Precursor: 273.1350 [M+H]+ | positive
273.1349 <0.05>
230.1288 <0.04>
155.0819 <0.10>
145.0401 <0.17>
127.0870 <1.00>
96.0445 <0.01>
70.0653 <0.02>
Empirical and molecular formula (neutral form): C14H16N4O2. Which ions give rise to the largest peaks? 230.1288 C13H16N3O+, 145.0401 C8H5N2O+, 127.0870 C6H11N2O+. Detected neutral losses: CHNO (isocyanic acid) to 230.1288. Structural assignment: CN1CCC(N(C)c2nc(-c3ccccc3)no2)C1=O. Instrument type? Bruker timsTOF Pro 2. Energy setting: 20 eV. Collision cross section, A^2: 160.1.
